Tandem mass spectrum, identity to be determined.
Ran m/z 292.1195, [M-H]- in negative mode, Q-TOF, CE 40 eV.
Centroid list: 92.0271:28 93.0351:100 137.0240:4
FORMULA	C15H19NO5
GROUPS	carboxylic acid; amide; benzene ring
SMILES	C(=O)(NCCOc1ccc(C(=O)O)cc1)C1CCOCC1
